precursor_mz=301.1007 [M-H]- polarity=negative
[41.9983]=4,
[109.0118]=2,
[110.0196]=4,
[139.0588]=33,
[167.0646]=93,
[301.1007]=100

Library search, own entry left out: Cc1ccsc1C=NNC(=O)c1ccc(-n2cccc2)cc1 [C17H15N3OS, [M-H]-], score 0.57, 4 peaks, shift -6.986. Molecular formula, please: C16H18N2O2S. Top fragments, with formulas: 167.0646 C8H11N2S-, 110.0196 C6H6S-, 41.9983 CNO-. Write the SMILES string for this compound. CCc1ccc(C(C)=NNC(=O)C(O)c2ccccc2)s1. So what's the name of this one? N'-[1-(5-ethyl-2-thienyl)ethylidene]-2-hydroxy-2-phenylacetohydrazide. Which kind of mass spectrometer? Orbitrap ID-X. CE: merged NCE 20/30/60.
